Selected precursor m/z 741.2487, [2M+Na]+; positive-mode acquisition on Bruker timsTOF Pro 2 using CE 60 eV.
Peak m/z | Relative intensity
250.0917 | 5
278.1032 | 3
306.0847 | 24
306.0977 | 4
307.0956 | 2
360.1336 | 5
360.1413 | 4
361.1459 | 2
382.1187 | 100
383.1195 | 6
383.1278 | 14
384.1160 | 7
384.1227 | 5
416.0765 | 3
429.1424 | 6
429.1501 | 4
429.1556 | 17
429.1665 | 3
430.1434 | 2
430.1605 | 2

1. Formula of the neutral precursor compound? C18H21N3O3S
2. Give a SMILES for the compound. Cc1ccc(-c2nc(C)c(C(=O)N3CCOC(C(N)=O)C3)s2)c(C)c1
